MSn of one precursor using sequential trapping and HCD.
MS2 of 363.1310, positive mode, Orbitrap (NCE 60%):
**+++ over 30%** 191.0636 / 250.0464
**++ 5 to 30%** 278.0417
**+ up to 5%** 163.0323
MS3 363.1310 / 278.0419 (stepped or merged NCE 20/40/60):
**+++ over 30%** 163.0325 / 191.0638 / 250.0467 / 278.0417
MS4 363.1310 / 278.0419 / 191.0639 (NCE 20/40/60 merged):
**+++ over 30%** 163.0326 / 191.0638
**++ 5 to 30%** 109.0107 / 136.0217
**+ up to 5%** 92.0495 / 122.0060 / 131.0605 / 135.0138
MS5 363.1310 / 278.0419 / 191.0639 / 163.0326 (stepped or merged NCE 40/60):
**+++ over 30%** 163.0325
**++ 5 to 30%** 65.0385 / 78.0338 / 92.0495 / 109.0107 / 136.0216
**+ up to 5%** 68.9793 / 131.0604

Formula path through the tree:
C17H23N4OS2+, minus C5H11N gives C12H12N3OS2+, minus C2HNOS gives C10H11N2S+, minus C2H4 gives C8H7N2S+
Question: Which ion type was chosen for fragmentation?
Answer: [M+H]+
Question: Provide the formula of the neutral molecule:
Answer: C17H22N4OS2
Question: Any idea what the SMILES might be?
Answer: Nc1nc(SCC(=O)N2CCCCC2)nc2sc3c(c12)CCCC3
Question: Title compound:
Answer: 2-[(4-amino-5,6,7,8-tetrahydro-[1]benzothiolo[2,3-d]pyrimidin-2-yl)sulfanyl]-1-piperidin-1-ylethanone
